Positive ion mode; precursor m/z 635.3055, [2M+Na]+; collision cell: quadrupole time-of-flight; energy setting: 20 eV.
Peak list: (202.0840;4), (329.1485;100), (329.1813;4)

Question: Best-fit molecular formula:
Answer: C16H22N2O4
Question: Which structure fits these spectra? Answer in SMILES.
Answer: CC(C)(C)c1ccc(C(=O)N2CCOCC2CC(=O)O)nc1
Question: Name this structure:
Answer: 2-[4-(5-tert-butylpyridine-2-carbonyl)morpholin-3-yl]acetic acid
